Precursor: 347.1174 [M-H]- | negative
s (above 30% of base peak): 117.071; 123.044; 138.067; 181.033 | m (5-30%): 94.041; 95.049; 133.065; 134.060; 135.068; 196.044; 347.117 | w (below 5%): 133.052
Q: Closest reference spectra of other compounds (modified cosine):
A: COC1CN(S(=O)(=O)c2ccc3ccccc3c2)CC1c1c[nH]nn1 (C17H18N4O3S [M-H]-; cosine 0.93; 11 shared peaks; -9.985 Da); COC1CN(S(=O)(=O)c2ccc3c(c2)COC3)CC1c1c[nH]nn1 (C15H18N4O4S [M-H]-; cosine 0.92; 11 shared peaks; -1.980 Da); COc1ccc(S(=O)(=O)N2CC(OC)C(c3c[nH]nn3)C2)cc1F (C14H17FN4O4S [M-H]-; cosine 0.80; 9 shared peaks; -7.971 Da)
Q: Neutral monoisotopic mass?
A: 348.1256
Q: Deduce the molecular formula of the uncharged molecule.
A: C16H20N4O3S
Q: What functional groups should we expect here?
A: methoxy, sulfonamide, benzene ring, pyrrolidine
Q: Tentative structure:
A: COC1CN(S(=O)(=O)c2ccc(C3CC3)cc2)CC1c1c[nH]nn1
Q: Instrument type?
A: Bruker timsTOF Pro 2
Q: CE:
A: 40 eV
Q: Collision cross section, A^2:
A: 185.8
